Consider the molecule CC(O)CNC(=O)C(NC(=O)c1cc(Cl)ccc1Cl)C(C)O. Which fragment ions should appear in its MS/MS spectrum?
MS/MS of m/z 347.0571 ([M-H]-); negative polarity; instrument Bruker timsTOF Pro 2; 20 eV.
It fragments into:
S >30% at m/z 157.062 [C6H9N2O3-]; 303.031 [C12H13Cl2N2O3-].
M 5-30% at m/z 99.020.
W <5% at m/z 166.005 [C8H5ClNO-].
Ion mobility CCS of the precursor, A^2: 177.0
